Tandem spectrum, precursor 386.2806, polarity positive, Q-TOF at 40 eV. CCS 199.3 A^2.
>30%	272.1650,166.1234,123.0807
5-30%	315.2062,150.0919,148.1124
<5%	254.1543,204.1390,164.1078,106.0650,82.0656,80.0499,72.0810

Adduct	[M+H]+
Formula	C23H35N3O2
Smiles	COc1cccc(C(CNC(=O)C2CCCC23CCNCC3)N2CCCC2)c1
